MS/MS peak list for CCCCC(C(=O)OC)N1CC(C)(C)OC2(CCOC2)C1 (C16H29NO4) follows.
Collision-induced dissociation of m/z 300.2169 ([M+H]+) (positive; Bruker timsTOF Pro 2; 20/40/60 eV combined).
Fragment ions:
strong (>30%): 300.2184 [C16H30NO4+]
medium (5-30%): 84.0816 [C5H10N+] 140.1441 [C9H18N+] 171.1262 [C9H17NO2+] 200.1655 [C11H22NO2+] 212.1654 [C12H22NO2+] 214.1811 [C12H24NO2+] 282.2073 [C16H28NO3+]
weak (<5%): 83.0500 [C5H7O+] 98.0969 [C6H12N+] 130.1234 [C7H16NO+] 158.1183 [C8H16NO2+] 186.1860 [C11H24NO+] 228.1604 [C12H22NO3+] 230.1760 [C12H24NO3+] 240.1968 [C14H26NO2+]
